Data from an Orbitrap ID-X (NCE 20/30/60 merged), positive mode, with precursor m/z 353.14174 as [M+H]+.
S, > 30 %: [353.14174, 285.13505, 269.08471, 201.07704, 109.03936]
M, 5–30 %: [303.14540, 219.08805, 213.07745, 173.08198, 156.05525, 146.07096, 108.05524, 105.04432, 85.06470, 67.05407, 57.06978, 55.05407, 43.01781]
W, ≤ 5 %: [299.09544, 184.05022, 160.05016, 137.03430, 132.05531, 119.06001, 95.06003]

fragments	285.13505 C15H17N4O2+, 269.08471 C11H11F2N4O2+, 201.07704 C10H9N4O+
diagnostic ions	57.06978 = butyl cation
formula	C16H18F2N4O3
groups	amide; pyridine; pyrazole
smiles	Cc1c(C(=O)Nc2ccc(OC(F)F)nc2)cnn1C1CCOCC1
